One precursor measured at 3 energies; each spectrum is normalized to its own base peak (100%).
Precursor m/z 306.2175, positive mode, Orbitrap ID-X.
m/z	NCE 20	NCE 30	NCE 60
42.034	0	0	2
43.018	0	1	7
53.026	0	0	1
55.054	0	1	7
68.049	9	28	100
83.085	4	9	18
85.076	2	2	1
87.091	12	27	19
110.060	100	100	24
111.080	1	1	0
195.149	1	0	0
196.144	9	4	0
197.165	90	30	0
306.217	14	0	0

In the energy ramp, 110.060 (C6H8NO+) starts as the base peak and 68.049 (C4H6N+) ends as it.
adduct: [M+H]+
fragments: 197.165 C11H21N2O+, 110.060 C6H8NO+, 87.091 C4H11N2+, 83.085 C6H11+, 68.049 C4H6N+
formula: C17H27N3O2
smiles: Cc1noc(C)c1CN1CCN(C(=O)C2CCCCC2)CC1
